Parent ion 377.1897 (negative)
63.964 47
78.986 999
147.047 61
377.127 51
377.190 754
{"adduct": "[M-H]-", "candidate_formulas": "C20H30N2O3S (-1.9 ppm), C16H30N2O8 (-8.6 ppm), C19H33Cl2FN2 (-9.3 ppm); 63 CHNOPSFCl formulas within 10 ppm", "formula": "C20H30N2O3S", "groups": "sulfone, urea, benzene ring, pyrrolidine", "name": "2-(2,6-dimethylphenyl)-N-[(1-methanesulfonylcyclopentyl)methyl]pyrrolidine-1-carboxamide", "smiles": "Cc1cccc(C)c1C1CCCN1C(=O)NCC1(S(C)(=O)=O)CCCC1", "instrument": "Bruker timsTOF Pro 2", "collision_energy": "20/40/60 eV combined", "ccs": "188.2"}
